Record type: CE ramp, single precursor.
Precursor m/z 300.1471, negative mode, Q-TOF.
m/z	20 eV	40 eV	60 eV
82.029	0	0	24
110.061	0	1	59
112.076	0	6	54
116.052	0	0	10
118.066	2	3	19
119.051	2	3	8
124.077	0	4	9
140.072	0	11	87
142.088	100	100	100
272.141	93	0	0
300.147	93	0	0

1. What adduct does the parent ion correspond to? [M-H]-
2. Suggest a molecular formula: C15H19N5O2
3. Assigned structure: O=C(CC1CCCOC1)NCc1ccc(-c2nnn[nH]2)cc1
